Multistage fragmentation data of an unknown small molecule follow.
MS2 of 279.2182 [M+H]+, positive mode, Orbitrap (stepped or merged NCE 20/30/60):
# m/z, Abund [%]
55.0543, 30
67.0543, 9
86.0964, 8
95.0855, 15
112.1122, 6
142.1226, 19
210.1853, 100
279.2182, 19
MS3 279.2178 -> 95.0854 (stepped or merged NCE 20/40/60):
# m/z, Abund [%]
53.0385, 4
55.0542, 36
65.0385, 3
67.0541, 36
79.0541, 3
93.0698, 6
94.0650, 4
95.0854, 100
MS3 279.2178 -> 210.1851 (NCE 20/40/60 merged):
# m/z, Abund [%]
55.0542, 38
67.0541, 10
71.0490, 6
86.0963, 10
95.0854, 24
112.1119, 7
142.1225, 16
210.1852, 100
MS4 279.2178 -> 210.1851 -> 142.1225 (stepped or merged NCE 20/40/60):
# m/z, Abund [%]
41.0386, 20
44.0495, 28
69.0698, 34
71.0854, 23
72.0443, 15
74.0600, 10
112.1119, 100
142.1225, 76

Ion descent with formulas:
C15H27N4O+ -(C8H16N4O)-> C7H11+
C15H27N4O+ -(C2H3N3)-> C13H24NO+ -(C5H8)-> C8H16NO+
{"formula": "C15H26N4O", "smiles": "CC(NC1CCOC2(CCC2)C1)C(C)(C)n1cncn1"}
